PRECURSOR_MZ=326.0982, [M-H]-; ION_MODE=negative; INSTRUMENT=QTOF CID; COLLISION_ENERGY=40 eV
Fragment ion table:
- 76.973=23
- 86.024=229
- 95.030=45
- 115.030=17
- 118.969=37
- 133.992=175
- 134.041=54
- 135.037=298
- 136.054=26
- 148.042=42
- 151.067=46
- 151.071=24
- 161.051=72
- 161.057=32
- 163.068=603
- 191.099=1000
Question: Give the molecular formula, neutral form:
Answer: C14H18FN3O3S
Question: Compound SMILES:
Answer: CNS(=O)(=O)CC(=O)N1CCN(C2CC2)c2ccc(F)cc21
